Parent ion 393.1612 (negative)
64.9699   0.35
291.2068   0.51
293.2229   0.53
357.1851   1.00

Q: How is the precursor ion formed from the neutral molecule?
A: [M+Cl]-
Q: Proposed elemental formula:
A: C17H30N2O4S
Q: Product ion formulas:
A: 357.1851 C17H29N2O4S-, 293.2229 C17H29N2O2-, 291.2068 C17H27N2O2-, 64.9699 HO2S-
Q: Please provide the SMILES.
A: CC(=O)N1CC2(C1)C(C(=O)NC(C)(C)CC(C)(C)C)CCS2(=O)=O
Q: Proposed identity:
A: 2-acetyl-5,5-dioxo-N-(2,4,4-trimethylpentan-2-yl)-5lambda6-thia-2-azaspiro[3.4]octane-8-carboxamide
Q: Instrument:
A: Orbitrap ID-X
Q: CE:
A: NCE 30%
